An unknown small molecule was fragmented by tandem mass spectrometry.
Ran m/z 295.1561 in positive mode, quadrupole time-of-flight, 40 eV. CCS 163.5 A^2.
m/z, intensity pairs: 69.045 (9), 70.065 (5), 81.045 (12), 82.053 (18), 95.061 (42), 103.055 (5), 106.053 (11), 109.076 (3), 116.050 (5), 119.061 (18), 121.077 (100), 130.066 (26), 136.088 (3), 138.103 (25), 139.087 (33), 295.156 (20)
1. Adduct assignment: [M+H]+
2. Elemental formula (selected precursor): C17H19N4O+
3. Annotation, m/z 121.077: C7H9N2+
4. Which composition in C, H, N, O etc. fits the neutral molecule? C17H18N4O
5. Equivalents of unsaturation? 11
6. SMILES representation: c1cc(CCC(=O)NC2CCc3nccn3C2)ccc1C#N
